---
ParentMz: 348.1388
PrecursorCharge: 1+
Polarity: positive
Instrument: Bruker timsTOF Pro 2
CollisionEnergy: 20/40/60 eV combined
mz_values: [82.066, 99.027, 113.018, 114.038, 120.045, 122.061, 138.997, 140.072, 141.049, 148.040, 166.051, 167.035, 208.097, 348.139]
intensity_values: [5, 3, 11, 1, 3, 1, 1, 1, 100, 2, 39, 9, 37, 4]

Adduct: [M+H]+
Neutral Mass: 347.1304
Precursor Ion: C17H22N3O3S+
Fragments: 208.097 C11H14NO3+, 166.051 C8H8NO3+, 141.049 C6H9N2S+, 120.045 C7H6NO+, 113.018 C4H5N2S+
Formula: C17H21N3O3S
Rdbe: 9
Groups: ester, amide, thiazole
Smiles: Cc1[nH]c(C(=O)Nc2nc(C3CC3)cs2)c(C)c1C(=O)OC(C)C
Name: propan-2-yl 5-[(4-cyclopropyl-1,3-thiazol-2-yl)carbamoyl]-2,4-dimethyl-1H-pyrrole-3-carboxylate
